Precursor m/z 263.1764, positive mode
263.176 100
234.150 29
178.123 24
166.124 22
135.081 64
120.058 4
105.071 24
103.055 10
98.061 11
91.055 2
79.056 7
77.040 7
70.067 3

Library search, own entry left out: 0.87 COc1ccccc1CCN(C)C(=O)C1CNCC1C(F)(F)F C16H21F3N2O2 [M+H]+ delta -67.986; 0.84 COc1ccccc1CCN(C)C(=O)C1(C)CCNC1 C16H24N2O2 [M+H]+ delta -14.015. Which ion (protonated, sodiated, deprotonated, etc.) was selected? [M+H]+. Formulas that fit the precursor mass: C8H22N8S (+1.2 ppm), C14H27ClO2 (-3.2 ppm), C15H22N2O2 (+3.8 ppm), C12H26N2O2S (-9.1 ppm), C8H19FN8O (+9.7 ppm); 8 CHNOPSFCl formulas within 10 ppm. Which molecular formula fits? C15H22N2O2. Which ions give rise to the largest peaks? 234.150 C14H20NO2+, 178.123 C11H16NO+, 166.124 C10H16NO+, 135.081 C9H11O+, 105.071 C8H9+, 103.055 C8H7+, 98.061 C5H8NO+, 79.056 C6H7+. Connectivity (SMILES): C(=O)(C1CCNC1)N(C)CCc1ccccc1OC. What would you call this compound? N-[2-(2-methoxyphenyl)ethyl]-N-methylpyrrolidine-3-carboxamide. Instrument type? Bruker timsTOF Pro 2. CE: stepped 20/40/60 eV. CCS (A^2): 160.2.
